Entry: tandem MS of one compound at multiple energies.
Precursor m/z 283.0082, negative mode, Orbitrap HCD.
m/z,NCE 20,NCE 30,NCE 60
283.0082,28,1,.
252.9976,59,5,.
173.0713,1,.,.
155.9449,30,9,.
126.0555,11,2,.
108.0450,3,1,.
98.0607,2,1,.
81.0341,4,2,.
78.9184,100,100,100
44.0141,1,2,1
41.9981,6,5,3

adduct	[M-H]-
fragments	252.9976 C10H10BrN2O-; 155.9449 C5H3BrN-; 126.0555 C6H8NO2-; 78.9184 Br-
formula	C11H13BrN2O2
smiles	O=C(NC1(CCO)CC1)c1ccncc1Br
